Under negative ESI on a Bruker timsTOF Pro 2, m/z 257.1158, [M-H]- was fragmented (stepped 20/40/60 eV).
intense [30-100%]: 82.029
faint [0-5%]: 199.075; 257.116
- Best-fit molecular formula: C12H14N6O
- Compound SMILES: CCc1cc(NCc2nocc2C)n2ncnc2n1
